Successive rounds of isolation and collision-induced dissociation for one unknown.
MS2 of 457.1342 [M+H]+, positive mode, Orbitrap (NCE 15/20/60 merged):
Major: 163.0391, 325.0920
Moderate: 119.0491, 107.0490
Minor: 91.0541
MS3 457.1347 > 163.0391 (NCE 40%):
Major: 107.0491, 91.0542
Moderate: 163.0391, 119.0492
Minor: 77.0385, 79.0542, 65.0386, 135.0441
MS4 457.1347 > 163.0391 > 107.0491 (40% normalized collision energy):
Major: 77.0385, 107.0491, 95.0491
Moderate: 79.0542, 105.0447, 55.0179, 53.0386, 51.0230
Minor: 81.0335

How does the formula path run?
C20H25O12+ -(C11H18O9)-> C9H7O3+ -(C2O2)-> C7H7O+
FORMULA	C20H24O12
NP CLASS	Shikimates and Phenylpropanoids / Coumarins / Simple coumarins
SMILES	O=c1ccc2ccc(OC3OC(COC4OCC(O)C(O)C4O)C(O)C(O)C3O)cc2o1
